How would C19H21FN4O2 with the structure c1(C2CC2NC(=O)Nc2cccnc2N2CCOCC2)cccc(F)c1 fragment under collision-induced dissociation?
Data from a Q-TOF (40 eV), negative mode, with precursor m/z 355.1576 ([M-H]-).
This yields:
m/z:
118.0398,118.0437,118.0538,122.0732,132.0562,144.0567,148.0516,148.0554,178.0985,267.1486
Rel. Int.:
64.4,13.2,20.2,24.4,100.0,12.3,13.0,13.4,49.4,15.0
annotation:
C6H4N3-,-,C7H6N2-,-,C7H6N3-,C8H6N3-,C7H6N3O-,C9H7FN-,C9H12N3O-,-
